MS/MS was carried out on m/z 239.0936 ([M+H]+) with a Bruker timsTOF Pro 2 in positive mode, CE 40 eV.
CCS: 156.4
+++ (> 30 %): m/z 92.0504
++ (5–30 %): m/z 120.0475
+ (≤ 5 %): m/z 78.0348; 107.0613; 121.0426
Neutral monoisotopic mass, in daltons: 238.0855
Formula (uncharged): C13H10N4O
Main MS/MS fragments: 92.0504 C6H6N+; 78.0348 C5H4N+
Equivalents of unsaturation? 11
Give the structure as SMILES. Cc1ncccc1-c1nc(-c2ccccn2)no1
Putative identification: 2-methyl-3-[3-(pyridin-2-yl)-1,2,4-oxadiazol-5-yl]pyridine
